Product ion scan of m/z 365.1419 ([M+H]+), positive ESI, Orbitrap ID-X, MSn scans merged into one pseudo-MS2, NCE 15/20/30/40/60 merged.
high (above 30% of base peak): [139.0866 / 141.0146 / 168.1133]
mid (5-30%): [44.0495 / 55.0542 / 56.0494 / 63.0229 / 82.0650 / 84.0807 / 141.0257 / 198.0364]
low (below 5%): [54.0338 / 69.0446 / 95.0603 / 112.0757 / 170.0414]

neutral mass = 364.1347
precursor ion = C17H19F2N4O3+
fragments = 168.1133 C8H14N3O+; 141.0146 C7H3F2O+; 139.0866 C7H11N2O+; 82.0650 C5H8N+; 55.0542 C4H7+
diagnostic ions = 84.0807 = tetrahydropyridinium (piperidine type)
formula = C17H18F2N4O3
rdbe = 10
groups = amide; benzene ring; piperidine; aryl fluoride
smiles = Cc1noc(C2CCCN(C(=O)CNC(=O)c3ccc(F)c(F)c3)C2)n1
